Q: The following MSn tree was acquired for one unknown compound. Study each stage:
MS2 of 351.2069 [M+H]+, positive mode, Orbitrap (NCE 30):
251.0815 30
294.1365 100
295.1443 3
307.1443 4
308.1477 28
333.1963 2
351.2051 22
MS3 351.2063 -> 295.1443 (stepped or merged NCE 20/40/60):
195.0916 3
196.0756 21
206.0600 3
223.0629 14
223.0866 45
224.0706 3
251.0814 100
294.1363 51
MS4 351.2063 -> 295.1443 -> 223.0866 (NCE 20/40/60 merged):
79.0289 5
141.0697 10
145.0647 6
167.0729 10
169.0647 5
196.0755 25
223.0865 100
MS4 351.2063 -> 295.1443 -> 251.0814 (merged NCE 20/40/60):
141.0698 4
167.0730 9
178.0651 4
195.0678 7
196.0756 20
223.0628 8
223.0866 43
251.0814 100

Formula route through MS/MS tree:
C22H27N2O2+ -(C4H8)-> C18H19N2O2+ -(C4H8O)-> C14H11N2O+
C22H27N2O2+ -(C4H8)-> C18H19N2O2+ -(C3H8)-> C15H11N2O2+
FORMULA: C22H26N2O2
SMILES: CCCCNc1ccc(NCCCC)c2c1C(=O)c1ccccc1C2=O
NAME: Solvent blue 35
